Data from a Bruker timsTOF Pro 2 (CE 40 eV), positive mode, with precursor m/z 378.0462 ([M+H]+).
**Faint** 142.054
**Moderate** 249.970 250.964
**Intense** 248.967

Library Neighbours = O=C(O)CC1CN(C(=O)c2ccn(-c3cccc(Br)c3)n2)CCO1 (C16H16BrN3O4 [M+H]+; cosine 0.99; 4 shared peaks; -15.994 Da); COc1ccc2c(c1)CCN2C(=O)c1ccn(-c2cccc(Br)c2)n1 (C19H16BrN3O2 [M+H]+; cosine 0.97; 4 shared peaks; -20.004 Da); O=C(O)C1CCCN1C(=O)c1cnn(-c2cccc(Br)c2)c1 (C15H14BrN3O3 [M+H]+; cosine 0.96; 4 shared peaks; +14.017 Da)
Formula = C16H16BrN3O3
Fragments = 248.967 C10H6BrN2O+, 142.054 C9H6N2+
Smiles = O=C(O)C1CCCN(C(=O)c2ccn(-c3cccc(Br)c3)n2)C1
